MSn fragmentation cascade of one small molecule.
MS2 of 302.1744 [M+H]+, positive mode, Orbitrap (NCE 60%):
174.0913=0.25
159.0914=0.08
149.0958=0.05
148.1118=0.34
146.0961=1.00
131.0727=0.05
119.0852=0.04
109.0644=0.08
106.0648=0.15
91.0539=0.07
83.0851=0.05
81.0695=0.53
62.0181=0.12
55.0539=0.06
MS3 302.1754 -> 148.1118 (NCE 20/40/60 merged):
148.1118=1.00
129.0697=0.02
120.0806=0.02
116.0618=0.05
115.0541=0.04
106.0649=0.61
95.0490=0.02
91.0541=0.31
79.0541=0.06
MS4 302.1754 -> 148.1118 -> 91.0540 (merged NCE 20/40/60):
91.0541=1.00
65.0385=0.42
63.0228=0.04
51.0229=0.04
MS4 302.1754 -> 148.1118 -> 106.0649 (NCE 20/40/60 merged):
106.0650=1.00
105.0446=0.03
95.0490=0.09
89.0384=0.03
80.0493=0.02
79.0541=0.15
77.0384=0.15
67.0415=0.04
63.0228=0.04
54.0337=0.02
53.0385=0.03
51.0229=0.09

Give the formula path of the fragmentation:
C18H24NO3+ -(C8H10O3)-> C10H14N+ -(C3H7N)-> C7H7+
C18H24NO3+ -(C8H10O3)-> C10H14N+ -(C3H6)-> C7H8N+
1. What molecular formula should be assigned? C18H23NO3
2. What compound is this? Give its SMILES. O=C(O)C1CCCCC1C(=O)Nc1ccc2c(c1)CCCC2
